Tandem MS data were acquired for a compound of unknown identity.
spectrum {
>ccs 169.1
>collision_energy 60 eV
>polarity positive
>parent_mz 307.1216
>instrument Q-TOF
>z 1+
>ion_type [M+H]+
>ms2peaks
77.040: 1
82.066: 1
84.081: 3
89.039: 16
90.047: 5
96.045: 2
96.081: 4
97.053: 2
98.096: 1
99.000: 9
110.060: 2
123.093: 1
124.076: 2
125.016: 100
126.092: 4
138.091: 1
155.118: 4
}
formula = C16H19ClN2O2
smiles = CN1CC2C(CCCN2C(=O)Cc2ccccc2Cl)C1=O
